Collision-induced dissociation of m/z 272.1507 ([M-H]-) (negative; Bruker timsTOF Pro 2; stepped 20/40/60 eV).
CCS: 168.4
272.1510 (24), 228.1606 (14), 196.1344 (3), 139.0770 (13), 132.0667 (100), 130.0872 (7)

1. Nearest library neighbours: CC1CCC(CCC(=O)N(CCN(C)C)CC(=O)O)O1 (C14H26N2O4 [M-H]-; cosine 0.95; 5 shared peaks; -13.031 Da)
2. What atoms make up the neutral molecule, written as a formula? C13H23NO5
3. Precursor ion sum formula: C13H22NO5-
4. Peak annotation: 228.1606 C12H22NO3-; 139.0770 C8H11O2-; 132.0667 C5H10NO3-; 130.0872 C6H12NO2-
5. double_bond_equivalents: 3
6. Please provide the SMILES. COCCN(CC(=O)O)C(=O)CCC1CCC(C)O1
